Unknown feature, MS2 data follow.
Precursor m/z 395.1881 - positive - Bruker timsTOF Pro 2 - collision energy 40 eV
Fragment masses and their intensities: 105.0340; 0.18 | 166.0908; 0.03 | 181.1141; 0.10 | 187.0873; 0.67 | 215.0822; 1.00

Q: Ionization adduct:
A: [M+H]+
Q: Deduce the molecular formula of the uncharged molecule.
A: C22H23FN4O2
Q: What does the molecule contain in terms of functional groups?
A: amide; aniline nitrogen; benzene ring; aryl fluoride
Q: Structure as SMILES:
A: CN1CCCN(C(=O)CCCc2nnc(-c3ccccc3)o2)c2cc(F)ccc21
